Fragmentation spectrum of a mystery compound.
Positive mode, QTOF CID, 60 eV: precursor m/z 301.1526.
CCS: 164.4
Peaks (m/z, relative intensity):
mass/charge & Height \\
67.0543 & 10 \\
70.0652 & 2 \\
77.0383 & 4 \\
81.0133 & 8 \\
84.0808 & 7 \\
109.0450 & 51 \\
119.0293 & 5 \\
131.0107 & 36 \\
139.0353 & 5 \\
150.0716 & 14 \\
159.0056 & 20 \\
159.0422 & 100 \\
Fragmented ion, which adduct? [M+H]+. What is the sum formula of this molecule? C15H19F3N2O. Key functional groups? amide; primary amine; benzene ring; trifluoromethyl. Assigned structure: CN(Cc1ccccc1C(F)(F)F)C(=O)C1CCCC1N.
